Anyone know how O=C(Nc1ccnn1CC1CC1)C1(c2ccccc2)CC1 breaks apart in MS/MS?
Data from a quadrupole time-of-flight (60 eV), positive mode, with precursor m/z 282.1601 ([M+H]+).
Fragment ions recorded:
major (over 30%):
91.055, 115.055, 117.071
moderate (5 to 30%):
128.063
minor (up to 5%):
110.071, 127.055
